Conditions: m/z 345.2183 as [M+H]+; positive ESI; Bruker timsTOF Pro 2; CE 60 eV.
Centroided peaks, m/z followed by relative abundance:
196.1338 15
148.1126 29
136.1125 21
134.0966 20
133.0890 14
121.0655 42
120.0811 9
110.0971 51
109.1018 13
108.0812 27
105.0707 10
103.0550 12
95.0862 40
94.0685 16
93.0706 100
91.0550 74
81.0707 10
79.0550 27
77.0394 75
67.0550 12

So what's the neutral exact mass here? 344.2100
Determine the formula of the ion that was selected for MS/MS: C20H29N2O3+
Identify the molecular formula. C20H28N2O3
Canonical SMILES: COC(=O)C1N(C(C)C(=O)Nc2c(C)cccc2C)CC12CCCC2
Which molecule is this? methyl 2-{1-[(2,6-dimethylphenyl)carbamoyl]ethyl}-2-azaspiro[3.4]octane-1-carboxylate
